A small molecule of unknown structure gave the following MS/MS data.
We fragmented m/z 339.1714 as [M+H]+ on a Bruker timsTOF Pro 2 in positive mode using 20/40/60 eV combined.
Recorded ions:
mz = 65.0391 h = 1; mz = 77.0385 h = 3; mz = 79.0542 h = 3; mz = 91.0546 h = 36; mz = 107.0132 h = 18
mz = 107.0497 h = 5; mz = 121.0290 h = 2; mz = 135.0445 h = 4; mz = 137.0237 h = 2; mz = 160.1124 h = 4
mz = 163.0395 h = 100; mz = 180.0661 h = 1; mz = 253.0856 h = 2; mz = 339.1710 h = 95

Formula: C20H22N2O3
Smiles: O=C(NC1CCN(Cc2ccccc2)C1)c1cccc2c1OCCO2
